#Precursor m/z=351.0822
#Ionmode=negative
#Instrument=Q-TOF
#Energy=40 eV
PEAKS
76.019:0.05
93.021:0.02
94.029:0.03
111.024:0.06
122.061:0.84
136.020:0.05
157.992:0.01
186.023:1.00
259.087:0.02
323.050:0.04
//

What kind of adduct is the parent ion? [M-H]-
Composition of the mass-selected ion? C16H16FN2O4S-
Assign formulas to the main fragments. 323.050 C14H12FN2O4S-; 186.023 C7H8NO3S-; 136.020 C7H3FNO-; 122.061 C7H8NO-; 111.024 C9H3-; 94.029 C5H4NO-; 76.019 C5H2N-
Composition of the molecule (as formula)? C16H17FN2O4S
Q: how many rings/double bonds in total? 9
Proposed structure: CCOc1ccc(S(=O)(=O)NC2CCOc3ccc(F)cc32)cn1
